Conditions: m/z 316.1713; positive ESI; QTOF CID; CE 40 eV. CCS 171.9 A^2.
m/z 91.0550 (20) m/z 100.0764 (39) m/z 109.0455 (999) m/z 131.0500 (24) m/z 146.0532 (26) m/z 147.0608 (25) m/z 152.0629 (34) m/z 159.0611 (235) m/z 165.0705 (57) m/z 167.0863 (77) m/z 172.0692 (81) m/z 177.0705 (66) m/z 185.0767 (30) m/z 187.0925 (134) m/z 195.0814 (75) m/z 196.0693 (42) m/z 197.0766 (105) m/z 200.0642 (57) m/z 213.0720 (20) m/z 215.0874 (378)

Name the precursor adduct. [M+H]+. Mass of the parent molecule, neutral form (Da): 315.1635. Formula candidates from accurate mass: C10H24F2N5O2P (+1.4 ppm), C19H22FNO2 (+1.8 ppm), C14H23ClFN5 (+4.5 ppm), C19H25NOS (-5.3 ppm), C13H24F3NO4 (-5.5 ppm); 27 CHNOPSFCl formulas within 10 ppm. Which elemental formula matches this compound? C19H22FNO2. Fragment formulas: 215.0874 C14H12FO+, 197.0766 C14H10F+, 187.0925 C13H12F+, 172.0692 C12H9F+, 109.0455 C7H6F+. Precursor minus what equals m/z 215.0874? C5H11NO. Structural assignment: OCC1CCCN1Cc1cccc(OCc2ccccc2F)c1.
